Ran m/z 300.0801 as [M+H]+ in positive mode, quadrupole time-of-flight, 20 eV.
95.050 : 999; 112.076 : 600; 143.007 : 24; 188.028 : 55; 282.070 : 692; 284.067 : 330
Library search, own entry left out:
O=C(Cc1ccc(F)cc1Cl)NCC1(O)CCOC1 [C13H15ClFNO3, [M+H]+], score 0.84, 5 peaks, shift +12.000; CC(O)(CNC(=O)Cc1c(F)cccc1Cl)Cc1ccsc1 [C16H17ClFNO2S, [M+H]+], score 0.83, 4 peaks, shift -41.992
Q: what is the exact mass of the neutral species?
299.0724
Elemental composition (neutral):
C14H15ClFNO3
Identify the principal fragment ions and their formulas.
282.070 C14H14ClFNO2+; 188.028 C8H8ClFNO+; 112.076 C6H10NO+; 95.050 C6H7O+
Tentative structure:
O=C(Cc1ccc(F)cc1Cl)NC1CCCC1C(=O)O
